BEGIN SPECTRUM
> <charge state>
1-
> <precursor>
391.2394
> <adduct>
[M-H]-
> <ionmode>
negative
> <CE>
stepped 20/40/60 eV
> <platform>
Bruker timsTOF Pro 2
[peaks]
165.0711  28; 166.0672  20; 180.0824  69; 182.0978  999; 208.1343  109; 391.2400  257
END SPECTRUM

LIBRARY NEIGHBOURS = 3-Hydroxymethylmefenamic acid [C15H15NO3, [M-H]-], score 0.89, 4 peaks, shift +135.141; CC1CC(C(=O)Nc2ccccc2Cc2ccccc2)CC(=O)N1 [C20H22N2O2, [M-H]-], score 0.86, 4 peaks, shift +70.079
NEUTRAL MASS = 392.2464
FORMULA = C25H32N2O2
SMILES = CC(C)(C)NC(=O)CC1(C(=O)Nc2ccccc2Cc2ccccc2)CCCC1
